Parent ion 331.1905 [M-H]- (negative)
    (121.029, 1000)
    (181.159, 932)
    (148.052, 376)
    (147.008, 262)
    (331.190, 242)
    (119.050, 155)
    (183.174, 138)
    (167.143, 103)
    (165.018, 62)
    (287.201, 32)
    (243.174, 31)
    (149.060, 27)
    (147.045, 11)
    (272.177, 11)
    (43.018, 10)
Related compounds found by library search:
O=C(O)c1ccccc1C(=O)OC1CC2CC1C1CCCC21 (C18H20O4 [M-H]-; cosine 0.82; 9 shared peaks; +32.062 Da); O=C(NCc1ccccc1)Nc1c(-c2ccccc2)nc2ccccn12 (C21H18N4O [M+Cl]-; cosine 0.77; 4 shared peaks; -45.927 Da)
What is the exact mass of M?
332.1988
Formula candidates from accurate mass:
C15H29ClN4O2 (-0.4 ppm), C18H30F2OS (-2.3 ppm), C11H27F3N6S (+2.3 ppm), C20H28O4 (-3.0 ppm); 11 CHNOPSFCl formulas within 5 ppm
Formula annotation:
C20H28O4
Fragmentation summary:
183.174 C12H23O-, 181.159 C12H21O-, 167.143 C11H19O-, 165.018 C8H5O4-, 148.052 C9H8O2-, 147.008 C8H3O3-, 121.029 C7H5O2-, 119.050 C8H7O-
Substance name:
2-{[1-(4-butylcyclohexyl)ethoxy]carbonyl}benzoic acid
Any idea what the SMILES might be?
CCCCC1CCC(C(C)OC(=O)c2ccccc2C(=O)O)CC1
Instrument:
Orbitrap ID-X
Collision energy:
30% (normalized)
